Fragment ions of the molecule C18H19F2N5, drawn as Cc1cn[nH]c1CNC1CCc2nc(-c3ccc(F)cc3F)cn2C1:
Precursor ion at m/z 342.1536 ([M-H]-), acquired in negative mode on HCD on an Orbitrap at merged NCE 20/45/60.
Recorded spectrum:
(342.154,100) "C18H18F2N5-"
(248.101,55) "C13H12F2N3-"
(81.046,27) "C4H5N2-"
(110.072,26) "C5H8N3-"
(192.051,16) "C10H6F2N2-"
(207.074,7) "C11H9F2N2-"
(205.059,6) "C11H7F2N2-"
(54.035,6) "C3H4N-"
(193.059,5) "C10H7F2N2-"
(95.061,5) "C5H7N2-"
(173.052,3) "C10H6FN2-"
(231.074,2) "C13H9F2N2-"
(322.147,2) "C18H17FN5-"
